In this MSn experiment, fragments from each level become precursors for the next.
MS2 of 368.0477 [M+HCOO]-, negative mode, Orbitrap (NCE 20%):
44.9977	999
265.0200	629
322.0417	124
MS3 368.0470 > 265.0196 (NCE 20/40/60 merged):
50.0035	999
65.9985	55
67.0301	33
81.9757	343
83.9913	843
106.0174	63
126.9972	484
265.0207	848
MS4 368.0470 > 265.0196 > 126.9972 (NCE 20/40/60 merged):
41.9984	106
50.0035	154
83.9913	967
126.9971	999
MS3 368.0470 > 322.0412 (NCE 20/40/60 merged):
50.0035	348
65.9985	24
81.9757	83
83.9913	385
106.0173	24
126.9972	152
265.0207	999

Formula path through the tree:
C15H15ClN3O4S- -(C3H5NO3)-> C12H10ClN2OS- -(C8H7Cl)-> C4H3N2OS-
C15H15ClN3O4S- -(CH2O2)-> C14H13ClN3O2S-
formula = C14H14ClN3O2S
smiles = CNC(=O)c1nc(C(=O)NCCc2ccc(Cl)cc2)cs1
name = N4-[2-(4-CHLOROPHENYL)ETHYL]-N2-METHYL-1,3-THIAZOLE-2,4-DICARBOXAMIDE
